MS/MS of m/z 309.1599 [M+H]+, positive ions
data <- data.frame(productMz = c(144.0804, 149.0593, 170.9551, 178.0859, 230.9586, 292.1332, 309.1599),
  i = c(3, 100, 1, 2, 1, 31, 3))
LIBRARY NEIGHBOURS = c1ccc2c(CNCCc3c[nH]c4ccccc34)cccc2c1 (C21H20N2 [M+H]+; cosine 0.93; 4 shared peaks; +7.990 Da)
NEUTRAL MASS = 308.1525
FORMULA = C19H20N2O2
RDBE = 11
CLASS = Indoles and derivatives / Tryptamines and derivatives
NAME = N-(2,3-dihydro-1,4-benzodioxin-6-ylmethyl)-2-(1H-indol-3-yl)ethanamine
SMILES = c1ccc2c(CCNCc3ccc4c(c3)OCCO4)c[nH]c2c1
INSTRUMENT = Orbitrap ID-X
COLLISION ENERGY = NCE 20
